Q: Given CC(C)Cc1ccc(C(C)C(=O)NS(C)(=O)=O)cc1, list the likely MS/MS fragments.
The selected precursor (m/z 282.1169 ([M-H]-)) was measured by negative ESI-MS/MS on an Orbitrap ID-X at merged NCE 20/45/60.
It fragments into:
41.9981|24.1(CNO-) 63.9620|2.9(O2S-) 76.9698|3.2(CHO2S-) 78.9855|2.0(CH3O2S-) 93.9964|8.4(CH4NO2S-) 282.1159|100.0(C14H20NO3S-)
